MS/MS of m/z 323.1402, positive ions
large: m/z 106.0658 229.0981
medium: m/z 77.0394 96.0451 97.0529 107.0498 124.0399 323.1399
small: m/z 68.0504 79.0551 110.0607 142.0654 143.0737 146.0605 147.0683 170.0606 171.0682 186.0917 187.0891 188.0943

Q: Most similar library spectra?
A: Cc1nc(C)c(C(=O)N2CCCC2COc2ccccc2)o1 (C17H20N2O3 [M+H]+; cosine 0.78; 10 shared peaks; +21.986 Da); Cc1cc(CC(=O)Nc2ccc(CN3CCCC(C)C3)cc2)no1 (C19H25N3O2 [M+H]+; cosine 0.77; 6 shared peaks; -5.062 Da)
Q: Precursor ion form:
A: [M+H]+
Q: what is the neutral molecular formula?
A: C19H18N2O3
Q: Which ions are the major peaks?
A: 229.0981 C13H13N2O2+; 124.0399 C6H6NO2+; 106.0658 C7H8N+
Q: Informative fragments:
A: 77.0394 = phenyl
Q: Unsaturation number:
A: 12
Q: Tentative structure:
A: Cc1nc(C)c(C(=O)Nc2ccc(COc3ccccc3)cc2)o1
Q: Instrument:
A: Bruker timsTOF Pro 2
Q: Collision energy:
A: stepped 20/40/60 eV
Q: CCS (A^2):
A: 188.4
